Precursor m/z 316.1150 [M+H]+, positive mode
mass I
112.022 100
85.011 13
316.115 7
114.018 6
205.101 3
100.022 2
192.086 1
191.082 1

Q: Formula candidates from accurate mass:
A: C13H21N3O2S2 (+0.6 ppm), C12H21Cl2F2N3 (-1.1 ppm), C10H23Cl2N5S (+8.3 ppm); 49 CHNOPSFCl formulas within 10 ppm
Q: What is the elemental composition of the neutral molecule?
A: C13H21N3O2S2
Q: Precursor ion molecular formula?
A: C13H22N3O2S2+
Q: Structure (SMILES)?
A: Cc1ncsc1CNC1CCN(S(=O)(=O)C2CC2)CC1
Q: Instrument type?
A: Bruker timsTOF Pro 2
Q: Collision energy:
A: stepped 20/40/60 eV
Q: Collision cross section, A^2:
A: 169.3
